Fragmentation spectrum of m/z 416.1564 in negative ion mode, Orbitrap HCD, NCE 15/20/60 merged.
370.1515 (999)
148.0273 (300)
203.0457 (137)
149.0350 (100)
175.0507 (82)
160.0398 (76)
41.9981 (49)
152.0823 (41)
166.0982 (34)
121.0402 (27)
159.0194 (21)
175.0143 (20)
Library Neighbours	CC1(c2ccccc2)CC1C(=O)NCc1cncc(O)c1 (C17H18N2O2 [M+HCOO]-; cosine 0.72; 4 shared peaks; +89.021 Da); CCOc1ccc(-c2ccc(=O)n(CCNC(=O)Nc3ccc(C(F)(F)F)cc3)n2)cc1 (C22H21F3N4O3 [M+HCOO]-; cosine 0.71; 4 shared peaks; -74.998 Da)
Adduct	[M+HCOO]-
Neutral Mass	371.1594
Formula	C18H21N5O4
Fragments	370.1515 C18H20N5O4-; 203.0457 C10H7N2O3-; 175.0507 C9H7N2O2-; 166.0982 C8H12N3O-; 160.0398 C9H6NO2-; 152.0823 C7H10N3O-; 149.0350 C7H5N2O2-; 41.9981 CNO-
Neutral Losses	CH2O2 (formic acid from the adduct) to 370.1515
Groups	lactam; urea; benzene ring; piperidine
Smiles	C1(c2nc(C)no2)CCN(C(=O)Nc2ccc3c(c2)NC(=O)C(C)O3)CC1
